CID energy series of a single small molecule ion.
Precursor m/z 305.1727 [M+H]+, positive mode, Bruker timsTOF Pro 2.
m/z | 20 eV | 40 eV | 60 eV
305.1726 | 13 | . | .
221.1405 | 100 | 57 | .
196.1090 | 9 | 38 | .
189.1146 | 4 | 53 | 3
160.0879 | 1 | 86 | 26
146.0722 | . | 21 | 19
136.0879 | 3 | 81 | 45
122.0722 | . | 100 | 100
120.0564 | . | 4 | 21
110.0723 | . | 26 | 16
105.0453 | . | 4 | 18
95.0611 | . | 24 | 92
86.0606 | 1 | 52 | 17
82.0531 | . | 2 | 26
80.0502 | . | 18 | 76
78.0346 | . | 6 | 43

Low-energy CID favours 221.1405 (C11H17N4O+), whereas high-energy CID favours 122.0722 (C6H8N3+).
Question: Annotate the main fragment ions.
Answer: 221.1405 C11H17N4O+; 196.1090 C9H14N3O2+; 189.1146 C10H13N4+; 160.0879 C9H10N3+; 146.0722 C8H8N3+; 136.0879 C7H10N3+; 122.0722 C6H8N3+; 120.0564 C6H6N3+
Question: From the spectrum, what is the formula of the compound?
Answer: C14H20N6O2
Question: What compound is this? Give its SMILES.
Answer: COC1CC(c2nc(C3CC3)n[nH]2)N(Cc2noc(C)n2)C1
Question: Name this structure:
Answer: 3-{[(2S,4R)-2-(3-cyclopropyl-1H-1,2,4-triazol-5-yl)-4-methoxypyrrolidin-1-yl]methyl}-5-methyl-1,2,4-oxadiazole
